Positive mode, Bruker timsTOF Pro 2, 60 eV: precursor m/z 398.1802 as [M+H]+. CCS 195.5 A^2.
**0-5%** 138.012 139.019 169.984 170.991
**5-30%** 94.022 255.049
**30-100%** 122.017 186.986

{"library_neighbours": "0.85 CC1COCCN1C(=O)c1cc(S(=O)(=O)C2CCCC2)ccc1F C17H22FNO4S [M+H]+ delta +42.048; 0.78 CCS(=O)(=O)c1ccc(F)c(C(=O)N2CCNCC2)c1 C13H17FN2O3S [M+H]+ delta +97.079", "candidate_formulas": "C14H28ClN5O6 (+0.3 ppm), C20H28FNO4S (+1.6 ppm), C14H24N9O3P (-2.6 ppm), C20H31NO3S2 (-4.1 ppm); 87 CHNOPSFCl formulas within 10 ppm", "formula": "C20H28FNO4S", "fragments": "186.986 C7H4FO3S+, 122.017 C7H3FO+, 94.022 C6H3F+", "groups": "amide; sulfone; benzene ring; piperidine; aryl fluoride", "smiles": "C(C)OCC1CCCN(C(=O)c2cc(S(=O)(=O)C3CCCC3)ccc2F)C1"}
